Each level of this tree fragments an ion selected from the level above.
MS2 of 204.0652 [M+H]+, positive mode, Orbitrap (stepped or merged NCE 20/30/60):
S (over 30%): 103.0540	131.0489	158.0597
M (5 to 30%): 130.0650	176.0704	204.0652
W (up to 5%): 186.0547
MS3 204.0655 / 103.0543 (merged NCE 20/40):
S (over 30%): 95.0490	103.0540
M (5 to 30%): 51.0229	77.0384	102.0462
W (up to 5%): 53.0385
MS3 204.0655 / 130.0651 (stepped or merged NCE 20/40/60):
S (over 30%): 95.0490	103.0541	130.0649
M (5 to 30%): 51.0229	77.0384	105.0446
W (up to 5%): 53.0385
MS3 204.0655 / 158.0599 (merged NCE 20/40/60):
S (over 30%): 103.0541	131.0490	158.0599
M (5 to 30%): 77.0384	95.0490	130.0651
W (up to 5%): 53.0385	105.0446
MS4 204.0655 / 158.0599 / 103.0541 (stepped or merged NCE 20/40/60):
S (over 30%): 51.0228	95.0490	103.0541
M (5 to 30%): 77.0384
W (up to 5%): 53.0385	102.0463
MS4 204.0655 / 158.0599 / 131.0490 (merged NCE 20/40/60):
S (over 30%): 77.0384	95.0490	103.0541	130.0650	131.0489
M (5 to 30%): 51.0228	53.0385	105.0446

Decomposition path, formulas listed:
C11H10NO3+, minus C2H2O3 gives C9H8N+
C11H10NO3+, minus CH2O2 gives C10H8NO+, minus C2HNO gives C8H7+
C11H10NO3+, minus CH2O2 gives C10H8NO+, minus CHN gives C9H7O+
FORMULA: C11H9NO3
SMILES: O=C(O)Cc1cc2ccccc2c(=O)[nH]1
